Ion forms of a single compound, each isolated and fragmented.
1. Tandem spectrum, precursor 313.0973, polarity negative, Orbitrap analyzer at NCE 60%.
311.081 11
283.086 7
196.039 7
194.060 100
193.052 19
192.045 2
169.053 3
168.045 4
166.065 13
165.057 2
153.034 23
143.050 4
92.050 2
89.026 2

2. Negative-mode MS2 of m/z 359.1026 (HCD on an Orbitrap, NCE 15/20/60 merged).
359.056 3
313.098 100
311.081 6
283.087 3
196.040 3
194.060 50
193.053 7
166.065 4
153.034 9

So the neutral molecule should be 314.1046 from 313.0973 as [M-H]-, 314.1044 from 359.1026 as [M+HCOO]-.
FORMULA	C20H14N2O2
FRAGMENTS	from the [M+HCOO]- precursor, 313.098 C20H13N2O2-, 194.060 C13H8NO-, 166.065 C12H8N-
SMILES	c1cc2noc(-c3ccccc3)c2cc1C(=O)Nc1ccccc1
